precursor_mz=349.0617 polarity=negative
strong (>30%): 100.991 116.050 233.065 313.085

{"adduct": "[M+Cl]-", "neutral_mass": "314.0934", "formula": "C16H15ClN4O", "precursor_ion": "C16H15Cl2N4O-", "rdbe": "11", "smiles": "O=C(c1cc2ccccc2[nH]1)N1CC(Cn2cc(Cl)cn2)C1", "instrument": "Orbitrap ID-X", "collision_energy": "merged NCE 15/20/60"}
